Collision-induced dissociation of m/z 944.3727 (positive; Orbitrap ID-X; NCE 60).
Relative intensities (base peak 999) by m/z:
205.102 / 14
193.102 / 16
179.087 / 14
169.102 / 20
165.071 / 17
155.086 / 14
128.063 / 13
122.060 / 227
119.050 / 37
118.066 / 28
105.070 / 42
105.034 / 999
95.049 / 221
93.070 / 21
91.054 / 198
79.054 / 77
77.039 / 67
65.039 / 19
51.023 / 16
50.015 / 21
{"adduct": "[M+H]+", "formula": "C50H57NO17", "name": "10-Deacetyl-7-xylosyl Paclitaxel", "smiles": "C12CC(OC3OCC(O)C(O)C3O)C3(C)C(=O)C(O)C4=C(C)C(OC(=O)C(O)C(NC(=O)c5ccccc5)c5ccccc5)CC(O)(C(OC(=O)c5ccccc5)C3C1(OC(C)=O)CO2)C4(C)C", "reported_from": "Taxus cuspidata, Taxus baccata and others"}
